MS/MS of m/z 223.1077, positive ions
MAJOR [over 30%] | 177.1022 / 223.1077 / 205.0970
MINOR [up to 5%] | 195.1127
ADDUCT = [M+H]+
FORMULA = C11H14N2O3
SMILES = O=C(O)Cn1nc2c(cc1=O)CCCCC2
INSTRUMENT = Orbitrap ID-X
COLLISION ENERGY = NCE 20
